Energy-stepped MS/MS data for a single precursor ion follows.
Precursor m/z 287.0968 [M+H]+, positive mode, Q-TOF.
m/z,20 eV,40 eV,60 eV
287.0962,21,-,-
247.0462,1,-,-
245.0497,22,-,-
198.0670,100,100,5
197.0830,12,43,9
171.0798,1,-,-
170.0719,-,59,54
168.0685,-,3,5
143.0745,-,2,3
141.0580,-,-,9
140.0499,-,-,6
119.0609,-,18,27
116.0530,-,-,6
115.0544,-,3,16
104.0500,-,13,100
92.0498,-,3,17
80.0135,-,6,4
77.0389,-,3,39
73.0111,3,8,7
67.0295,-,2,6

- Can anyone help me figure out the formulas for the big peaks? 197.0830 C11H9N4+; 77.0389 C6H5+
- Deduce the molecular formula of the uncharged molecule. C14H14N4OS
- In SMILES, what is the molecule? CC(CO)Sc1ccc2nnc(-c3ccccc3)n2n1
